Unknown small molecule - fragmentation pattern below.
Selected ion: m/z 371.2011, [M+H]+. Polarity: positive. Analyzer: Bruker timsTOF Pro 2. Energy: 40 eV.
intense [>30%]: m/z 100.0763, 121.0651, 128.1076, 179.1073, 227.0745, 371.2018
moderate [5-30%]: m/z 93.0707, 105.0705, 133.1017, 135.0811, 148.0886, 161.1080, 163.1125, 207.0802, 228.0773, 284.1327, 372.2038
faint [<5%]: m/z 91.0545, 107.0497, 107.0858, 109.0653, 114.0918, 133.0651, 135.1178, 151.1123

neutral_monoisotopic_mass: 370.1926
Elemental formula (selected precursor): C18H31N2O4S+
Annotated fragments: 284.1327 C14H22NO3S+; 227.0745 C11H15O3S+; 163.1125 C11H15O+; 133.1017 C10H13+; 128.1076 C7H14NO+; 121.0651 C8H9O+; 105.0705 C8H9+; 100.0763 C5H10NO+
Q: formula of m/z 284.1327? C14H22NO3S+
Which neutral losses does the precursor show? C4H9NO (morpholine) to 284.1327
Do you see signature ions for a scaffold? 100.0763 = methylene-morpholinium; 91.0545 = benzyl/tropylium
Which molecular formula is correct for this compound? C18H30N2O4S
Ring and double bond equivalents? 5
Groups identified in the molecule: methoxy; tertiary amine; sulfonamide; benzene ring; morpholine
SMILES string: Cc1cc(OC)c(S(=O)(=O)NCCCN2CCOCC2)cc1C(C)C
Best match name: 2-methoxy-4-methyl-N-[3-(morpholin-4-yl)propyl]-5-(propan-2-yl)benzene-1-sulfonamide
